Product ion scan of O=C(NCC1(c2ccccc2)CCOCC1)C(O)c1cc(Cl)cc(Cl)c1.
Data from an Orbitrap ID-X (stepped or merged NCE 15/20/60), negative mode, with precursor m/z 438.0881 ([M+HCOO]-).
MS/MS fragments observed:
strong (>30%): 392.0823 [C20H20Cl2NO3-]
medium (5-30%): 138.9956 [C7H4ClO-] 174.9721 [C7H5Cl2O-]
weak (<5%): 44.9978 85.0166 [C3H3NO2-] 144.9617 [C6H3Cl2-] 172.9561 [C7H3Cl2O-] 246.1139 [C14H16NO3-]
